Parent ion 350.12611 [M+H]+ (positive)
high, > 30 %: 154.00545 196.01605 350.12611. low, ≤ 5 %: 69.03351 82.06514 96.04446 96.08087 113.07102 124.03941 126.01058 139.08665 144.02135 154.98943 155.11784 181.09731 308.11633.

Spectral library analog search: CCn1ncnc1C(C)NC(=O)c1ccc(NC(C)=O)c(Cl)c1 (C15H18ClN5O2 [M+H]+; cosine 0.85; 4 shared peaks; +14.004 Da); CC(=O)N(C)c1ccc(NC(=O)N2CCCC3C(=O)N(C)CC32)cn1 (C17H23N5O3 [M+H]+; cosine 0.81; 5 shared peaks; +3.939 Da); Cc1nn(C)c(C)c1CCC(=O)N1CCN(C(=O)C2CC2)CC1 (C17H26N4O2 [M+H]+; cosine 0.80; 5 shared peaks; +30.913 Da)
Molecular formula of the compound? C17H20ClN3O3
Which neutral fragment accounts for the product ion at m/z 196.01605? C8H14N2O
Give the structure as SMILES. CC(=O)Nc1ccc(C(=O)N2CCC3(CC2)CNC(=O)C3)cc1Cl
MS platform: Orbitrap ID-X
Collision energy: merged NCE 20/45/60
